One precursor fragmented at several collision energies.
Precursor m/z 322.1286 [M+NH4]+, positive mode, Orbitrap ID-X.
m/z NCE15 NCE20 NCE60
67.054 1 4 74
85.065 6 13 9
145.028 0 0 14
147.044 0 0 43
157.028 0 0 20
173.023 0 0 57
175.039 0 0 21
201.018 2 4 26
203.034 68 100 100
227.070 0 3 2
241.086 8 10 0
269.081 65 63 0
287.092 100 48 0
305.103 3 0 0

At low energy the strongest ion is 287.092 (C16H15O5+), but at high energy 203.034 (C11H7O4+) outgrows it.
{"fragments": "287.092 C16H15O5+, 269.081 C16H13O4+, 203.034 C11H7O4+, 201.018 C11H5O4+, 175.039 C10H7O3+, 173.023 C10H5O3+, 157.028 C10H5O2+, 85.065 C5H9O+", "formula": "C16H16O6", "class": "Furanocoumarins", "np_class": "Shikimates and Phenylpropanoids > Coumarins > Furocoumarins", "name": "Heraclenol", "smiles": "CC(C)(O)C(O)COc1c2occc2cc2ccc(=O)oc12", "main_family": "Rutaceae"}
